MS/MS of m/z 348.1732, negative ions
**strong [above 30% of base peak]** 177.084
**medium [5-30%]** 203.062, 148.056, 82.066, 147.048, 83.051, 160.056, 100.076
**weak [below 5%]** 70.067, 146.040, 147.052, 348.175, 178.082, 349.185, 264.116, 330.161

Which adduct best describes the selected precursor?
[M-H]-
Computed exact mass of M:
349.1802
Identify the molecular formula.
C18H24FN3O3
Label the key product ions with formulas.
147.052 C9H6FN-, 100.076 C5H10NO-, 83.051 C5H7O-, 82.066 C5H8N-, 70.067 C4H8N-
Top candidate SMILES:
CC(O)CC1COCCN1C(=O)NCCc1c[nH]c2cc(F)ccc12
MS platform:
Bruker timsTOF Pro 2
CE:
40 eV
Collision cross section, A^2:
177.3
